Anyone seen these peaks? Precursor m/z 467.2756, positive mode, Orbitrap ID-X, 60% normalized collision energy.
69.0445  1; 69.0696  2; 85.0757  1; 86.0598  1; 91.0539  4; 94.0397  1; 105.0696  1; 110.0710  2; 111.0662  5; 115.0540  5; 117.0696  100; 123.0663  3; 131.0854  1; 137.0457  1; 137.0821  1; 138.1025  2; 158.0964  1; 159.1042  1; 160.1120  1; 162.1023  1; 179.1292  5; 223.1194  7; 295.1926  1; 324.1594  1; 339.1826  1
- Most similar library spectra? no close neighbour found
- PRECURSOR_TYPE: [M+H]+
- What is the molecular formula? C25H34N6O3
- 2D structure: CC(=O)N1CCN(Cc2ccc(C(C)Nc3nccc(N4C(=O)OCC4C(C)C)n3)cc2)CC1
- Name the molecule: Mutant IDH1 inhibitor
